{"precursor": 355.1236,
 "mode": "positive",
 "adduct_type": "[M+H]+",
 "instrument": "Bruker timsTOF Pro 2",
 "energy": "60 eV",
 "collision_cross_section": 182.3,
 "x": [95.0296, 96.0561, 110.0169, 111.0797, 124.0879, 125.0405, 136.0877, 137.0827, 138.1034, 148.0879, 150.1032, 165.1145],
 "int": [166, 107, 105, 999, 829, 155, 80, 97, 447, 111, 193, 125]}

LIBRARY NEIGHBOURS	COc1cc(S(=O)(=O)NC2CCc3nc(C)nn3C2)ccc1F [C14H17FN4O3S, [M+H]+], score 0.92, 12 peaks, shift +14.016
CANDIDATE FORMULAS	C13H22O11 (+0.3 ppm), C15H19FN4O3S (+0.4 ppm), C12H24Cl2N6S (+0.9 ppm), C9H20FN8O2PS (+3.3 ppm); 94 CHNOPSFCl formulas within 10 ppm
FORMULA	C15H19FN4O3S
GROUPS	methoxy; sulfonamide; benzene ring; aryl fluoride
NAME	N-{2-ethyl-5H,6H,7H,8H-[1,2,4]triazolo[1,5-a]pyridin-6-yl}-4-fluoro-3-methoxybenzene-1-sulfonamide
SMILES	CCc1nc2n(n1)CC(NS(=O)(=O)c1ccc(F)c(OC)c1)CC2
